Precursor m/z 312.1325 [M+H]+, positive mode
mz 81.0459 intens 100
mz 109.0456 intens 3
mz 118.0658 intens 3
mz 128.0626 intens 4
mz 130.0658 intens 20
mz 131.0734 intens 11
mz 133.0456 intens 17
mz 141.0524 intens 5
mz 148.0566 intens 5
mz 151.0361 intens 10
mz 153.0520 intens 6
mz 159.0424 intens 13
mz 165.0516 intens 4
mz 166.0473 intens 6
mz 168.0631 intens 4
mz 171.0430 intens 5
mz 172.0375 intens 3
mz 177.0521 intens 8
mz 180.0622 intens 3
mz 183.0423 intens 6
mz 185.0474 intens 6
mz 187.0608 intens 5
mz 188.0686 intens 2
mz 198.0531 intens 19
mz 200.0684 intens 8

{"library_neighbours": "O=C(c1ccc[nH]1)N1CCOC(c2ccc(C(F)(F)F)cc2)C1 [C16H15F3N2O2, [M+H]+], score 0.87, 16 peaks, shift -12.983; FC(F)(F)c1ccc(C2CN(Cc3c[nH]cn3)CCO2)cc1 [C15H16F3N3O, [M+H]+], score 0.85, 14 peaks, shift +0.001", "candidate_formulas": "C10H14FN9O2 (-0.7 ppm), C15H16F3N3O (+2.2 ppm), C18H15F2N3 (+5.8 ppm), C10H19F2N5O2S (+7.9 ppm); 36 CHNOPSFCl formulas within 10 ppm", "formula": "C15H16F3N3O", "fragments": "198.0531 C10H7F3N+, 159.0424 C8H6F3+, 131.0734 C9H9N+", "smiles": "FC(F)(F)c1ccc(C2CN(Cc3cc[nH]n3)CCO2)cc1", "instrument": "Bruker timsTOF Pro 2", "collision_energy": "60 eV", "ccs": "172.7"}
